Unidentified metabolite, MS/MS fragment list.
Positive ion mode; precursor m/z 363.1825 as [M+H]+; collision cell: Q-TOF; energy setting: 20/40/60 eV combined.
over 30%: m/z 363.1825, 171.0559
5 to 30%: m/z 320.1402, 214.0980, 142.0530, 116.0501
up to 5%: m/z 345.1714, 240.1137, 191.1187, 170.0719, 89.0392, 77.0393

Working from [M+H]+: M = 363.1825 - 1.0073 = 362.1752 Da.
Q: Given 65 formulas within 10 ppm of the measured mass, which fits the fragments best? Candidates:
C18H23FN4O3 -0.5 ppm, 94%
C19H27N2O3P -1.9 ppm, 86%
C12H24FN8O2P +2.3 ppm, 94%
C21H22N4O2 +2.6 ppm, 99%
C16H23ClN8 +5.0 ppm, 91%
Fragment-based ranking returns C21H22N4O2; error = +2.6 ppm, RDBE = 13.
Sub-formulas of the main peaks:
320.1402 C19H18N3O2+, loss of C2H5N
214.0980 C12H12N3O+, loss of C9H11NO
171.0559 C10H7N2O+, loss of C11H16N2O
142.0530 C9H6N2+, loss of C12H17N2O2
116.0501 C8H6N+, loss of C13H17N3O2
It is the C21H22N4O2 compound drawn as COc1cccc(N2CCN(C(=O)c3ccn(-c4ccccc4)n3)CC2)c1.
